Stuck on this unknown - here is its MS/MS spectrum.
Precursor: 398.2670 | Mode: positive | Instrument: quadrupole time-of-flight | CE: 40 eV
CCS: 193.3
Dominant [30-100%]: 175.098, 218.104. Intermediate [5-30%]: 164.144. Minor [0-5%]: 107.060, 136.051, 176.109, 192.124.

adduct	[M+H]+
formula	C21H31N7O
smiles	Cn1ccnc1C(NC(=O)NCC1(N)C2CC3CC(C2)CC1C3)c1nccn1C
